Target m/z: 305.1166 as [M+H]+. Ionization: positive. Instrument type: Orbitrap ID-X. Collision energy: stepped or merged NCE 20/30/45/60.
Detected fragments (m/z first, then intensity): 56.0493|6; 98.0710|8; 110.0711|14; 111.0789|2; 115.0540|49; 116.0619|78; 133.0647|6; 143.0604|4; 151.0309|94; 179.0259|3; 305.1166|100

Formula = C15H17ClN4O
Fragments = 179.0259 C10H8ClO+, 151.0309 C9H8Cl+, 116.0619 C9H8+, 115.0540 C9H7+, 110.0711 C5H8N3+, 98.0710 C4H8N3+, 56.0493 C3H6N+
Name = 1-(4-chlorophenyl)-N-[(4,5-dimethyl-4H-1,2,4-triazol-3-yl)methyl]cyclopropane-1-carboxamide
Smiles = Cc1nnc(CNC(=O)C2(c3ccc(Cl)cc3)CC2)n1C
